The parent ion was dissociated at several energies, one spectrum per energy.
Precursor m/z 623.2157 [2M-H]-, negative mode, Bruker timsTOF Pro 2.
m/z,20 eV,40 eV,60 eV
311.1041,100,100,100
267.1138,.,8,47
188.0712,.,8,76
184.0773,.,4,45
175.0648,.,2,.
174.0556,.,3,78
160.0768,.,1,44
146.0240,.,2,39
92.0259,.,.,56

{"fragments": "311.1041 C17H15N2O4-; 267.1138 C16H15N2O2-; 188.0712 C11H10NO2-; 184.0773 C12H10NO-; 174.0556 C10H8NO2-; 160.0768 C10H10NO-; 146.0240 C8H4NO2-", "formula": "C17H16N2O4", "smiles": "O=C(NC1(C(=O)O)CC1)c1cccc(OCc2cccnc2)c1", "name": "1-{3-[(pyridin-3-yl)methoxy]benzamido}cyclopropane-1-carboxylic acid"}
